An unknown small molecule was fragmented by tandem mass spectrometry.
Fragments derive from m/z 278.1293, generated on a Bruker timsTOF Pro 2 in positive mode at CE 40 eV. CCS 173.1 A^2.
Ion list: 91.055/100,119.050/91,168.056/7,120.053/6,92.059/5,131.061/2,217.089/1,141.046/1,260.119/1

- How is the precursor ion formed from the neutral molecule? [M+H]+
- Write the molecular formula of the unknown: C17H15N3O
- Give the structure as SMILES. Cc1cccc(C(=O)Nc2c[nH]nc2-c2ccccc2)c1
